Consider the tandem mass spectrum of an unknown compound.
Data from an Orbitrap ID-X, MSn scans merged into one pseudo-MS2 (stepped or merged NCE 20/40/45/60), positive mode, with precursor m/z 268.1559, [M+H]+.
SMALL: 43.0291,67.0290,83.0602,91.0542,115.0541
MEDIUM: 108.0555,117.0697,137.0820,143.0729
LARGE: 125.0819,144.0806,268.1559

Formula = C15H17N5
Groups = benzene ring, indole, pyrimidine
Smiles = Cc1cc(N)nc(NCCc2c[nH]c3ccccc23)n1
